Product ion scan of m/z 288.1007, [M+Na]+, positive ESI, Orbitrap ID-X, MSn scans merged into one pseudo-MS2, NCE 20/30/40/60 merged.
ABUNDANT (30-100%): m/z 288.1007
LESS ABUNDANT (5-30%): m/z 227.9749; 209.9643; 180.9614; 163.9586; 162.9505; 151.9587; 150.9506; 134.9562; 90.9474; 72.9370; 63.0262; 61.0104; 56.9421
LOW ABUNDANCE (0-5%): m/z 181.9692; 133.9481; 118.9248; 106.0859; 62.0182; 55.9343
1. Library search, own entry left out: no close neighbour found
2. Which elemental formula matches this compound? C14H16FNO3
3. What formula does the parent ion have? C14H16FNNaO3+
4. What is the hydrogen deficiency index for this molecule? 7
5. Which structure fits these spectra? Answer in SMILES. Cc1ccc(C(=O)N2CCC(C)(C(=O)O)C2)c(F)c1
